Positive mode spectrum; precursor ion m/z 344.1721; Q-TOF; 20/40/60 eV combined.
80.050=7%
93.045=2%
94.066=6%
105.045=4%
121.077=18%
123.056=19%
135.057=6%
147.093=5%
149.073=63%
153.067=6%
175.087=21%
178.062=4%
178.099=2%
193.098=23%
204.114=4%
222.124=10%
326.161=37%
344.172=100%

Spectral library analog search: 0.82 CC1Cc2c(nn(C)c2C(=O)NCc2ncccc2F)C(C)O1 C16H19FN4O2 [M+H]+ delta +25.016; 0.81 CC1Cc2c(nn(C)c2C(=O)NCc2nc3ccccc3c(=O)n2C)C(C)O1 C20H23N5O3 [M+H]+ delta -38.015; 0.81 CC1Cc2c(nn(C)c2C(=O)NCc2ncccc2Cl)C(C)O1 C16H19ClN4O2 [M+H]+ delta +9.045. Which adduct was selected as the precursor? [M+H]+. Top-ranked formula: C17H21N5O3. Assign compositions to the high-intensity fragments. 326.161 C17H20N5O2+; 193.098 C10H13N2O2+; 149.073 C8H9N2O+. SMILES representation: CC1Cc2c(nn(C)c2C(=O)N2CC(c3nccc(O)n3)C2)C(C)O1. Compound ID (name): rac-2-{1-[(5R,7S)-2,5,7-trimethyl-2H,4H,5H,7H-pyrano[3,4-c]pyrazole-3-carbonyl]azetidin-3-yl}pyrimidin-4-ol.
